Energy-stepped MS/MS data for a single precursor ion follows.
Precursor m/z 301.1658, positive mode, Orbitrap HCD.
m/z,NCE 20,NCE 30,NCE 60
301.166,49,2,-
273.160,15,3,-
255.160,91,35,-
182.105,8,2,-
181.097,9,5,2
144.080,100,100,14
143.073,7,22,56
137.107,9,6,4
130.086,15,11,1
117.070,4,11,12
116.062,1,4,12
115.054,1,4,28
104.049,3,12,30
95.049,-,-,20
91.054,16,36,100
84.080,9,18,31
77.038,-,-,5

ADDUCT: [M+H]+
FRAGMENTS: 255.160 C15H19N4+; 130.086 C6H12NO2+; 104.049 C7H6N+; 95.049 C6H7O+; 91.054 C7H7+; 84.080 C5H10N+
FORMULA: C16H20N4O2
SMILES: O=C(O)C1CCCCN1Cc1cn(Cc2ccccc2)nn1
